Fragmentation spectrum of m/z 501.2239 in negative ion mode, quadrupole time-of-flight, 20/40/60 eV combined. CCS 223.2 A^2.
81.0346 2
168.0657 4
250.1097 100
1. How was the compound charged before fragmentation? [2M-H]-
2. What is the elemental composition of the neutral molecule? C13H17NO4
3. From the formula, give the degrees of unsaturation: 6
4. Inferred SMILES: Cc1ccoc1C(=O)NC1CCC(C(=O)O)CC1
5. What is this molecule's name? 4-(3-methylfuran-2-amido)cyclohexane-1-carboxylic acid
